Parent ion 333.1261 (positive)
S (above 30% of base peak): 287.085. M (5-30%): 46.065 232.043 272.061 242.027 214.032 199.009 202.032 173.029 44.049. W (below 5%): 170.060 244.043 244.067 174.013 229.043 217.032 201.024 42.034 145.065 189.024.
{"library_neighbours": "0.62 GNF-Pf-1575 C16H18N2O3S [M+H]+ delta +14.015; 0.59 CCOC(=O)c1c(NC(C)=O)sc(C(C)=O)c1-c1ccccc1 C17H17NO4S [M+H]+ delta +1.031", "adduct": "[M+H]+", "neutral_mass": "332.1195", "candidate_formulas": "C14H24ClF3OS (-0.1 ppm), C11H21N6O2PS (+1.2 ppm), C17H20N2O3S (-1.9 ppm), C25H16O (-3.9 ppm); 39 CHNOPSFCl formulas within 5 ppm", "formula": "C17H20N2O3S", "fragments": "287.085 C15H15N2O2S+, 272.061 C14H12N2O2S+, 242.027 C13H8NO2S+, 232.043 C12H10NO2S+, 46.065 C2H8N+", "smiles": "CCOC(=O)c1c(-c2ccc(OC)cc2)csc1N=CN(C)C", "name": "ethyl 2-{[(dimethylamino)methylene]amino}-4-(4-methoxyphenyl)-3-thiophenecarboxylate", "instrument": "Orbitrap ID-X, MSn scans merged into one pseudo-MS2", "collision_energy": "merged NCE 15/20/40/60"}
